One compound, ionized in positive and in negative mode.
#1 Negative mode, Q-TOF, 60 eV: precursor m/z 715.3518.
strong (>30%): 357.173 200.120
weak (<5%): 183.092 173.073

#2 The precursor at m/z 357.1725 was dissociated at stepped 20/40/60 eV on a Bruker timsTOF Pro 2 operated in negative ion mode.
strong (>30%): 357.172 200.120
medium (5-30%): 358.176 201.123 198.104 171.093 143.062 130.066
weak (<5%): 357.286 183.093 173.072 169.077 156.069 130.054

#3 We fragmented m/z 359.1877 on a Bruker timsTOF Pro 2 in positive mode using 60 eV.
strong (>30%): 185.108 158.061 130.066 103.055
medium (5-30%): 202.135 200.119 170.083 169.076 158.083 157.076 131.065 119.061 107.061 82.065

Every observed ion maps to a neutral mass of 358.1795 from 715.3518 as [2M-H]-, 358.1798 from 357.1725 as [M-H]-, 358.1804 from 359.1877 as [M+H]+.
What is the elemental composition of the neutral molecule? C22H22N4O. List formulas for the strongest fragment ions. from the [2M-H]- precursor, 357.173 C22H21N4O-; 200.120 C12H14N3-. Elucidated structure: Cc1ccc2cc(C(=O)N3CCC(c4nc5ccccc5[nH]4)CC3)[nH]c2c1.
